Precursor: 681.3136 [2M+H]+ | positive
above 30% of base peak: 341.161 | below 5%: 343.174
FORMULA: C18H20N4O3
PRECURSOR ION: C36H41N8O6+
FRAGMENTS: 341.161 C18H21N4O3+
INSTRUMENT: Bruker timsTOF Pro 2
COLLISION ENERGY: 40 eV
CCS: 244.3
